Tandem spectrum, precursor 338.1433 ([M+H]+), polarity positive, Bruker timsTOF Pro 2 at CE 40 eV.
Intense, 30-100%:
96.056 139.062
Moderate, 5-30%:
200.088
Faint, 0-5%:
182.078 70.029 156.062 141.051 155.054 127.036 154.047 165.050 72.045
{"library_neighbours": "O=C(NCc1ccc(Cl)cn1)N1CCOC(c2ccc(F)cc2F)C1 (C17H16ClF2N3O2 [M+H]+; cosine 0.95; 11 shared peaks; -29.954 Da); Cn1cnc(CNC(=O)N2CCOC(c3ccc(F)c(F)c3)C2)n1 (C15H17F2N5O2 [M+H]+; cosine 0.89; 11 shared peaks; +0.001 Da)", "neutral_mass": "337.1350", "candidate_formulas": "C15H17F2N5O2 (+2.9 ppm), C13H23NO9 (-3.7 ppm), C15H25F2NOS2 (+4.3 ppm), C10H20FN7O3S (+8.3 ppm); 48 CHNOPSFCl formulas within 10 ppm", "formula": "C15H17F2N5O2", "fragments": "200.088 C10H12F2NO+, 182.078 C10H10F2N+, 139.062 C5H7N4O+, 96.056 C4H6N3+, 70.029 C3H4NO+", "rdbe": "9", "name": "2-(3,4-difluorophenyl)-N-[(1-methyl-1H-1,2,4-triazol-5-yl)methyl]morpholine-4-carboxamide", "smiles": "Cn1ncnc1CNC(=O)N1CCOC(c2ccc(F)c(F)c2)C1"}
